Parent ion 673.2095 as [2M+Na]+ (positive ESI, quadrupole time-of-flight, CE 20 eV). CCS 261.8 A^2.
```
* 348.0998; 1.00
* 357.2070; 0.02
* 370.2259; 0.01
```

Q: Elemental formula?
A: C14H19N3O4S
Q: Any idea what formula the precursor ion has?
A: C28H38N6NaO8S2+
